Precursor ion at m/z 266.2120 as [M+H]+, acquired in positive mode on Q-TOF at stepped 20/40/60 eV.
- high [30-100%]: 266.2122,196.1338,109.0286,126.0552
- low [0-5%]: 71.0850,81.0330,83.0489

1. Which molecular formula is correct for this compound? C16H27NO2
2. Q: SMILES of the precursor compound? Cc1ccoc1C(=O)N(CC(C)(C)C)CC(C)(C)C
3. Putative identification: N,N-bis(2,2-dimethylpropyl)-3-methylfuran-2-carboxamide
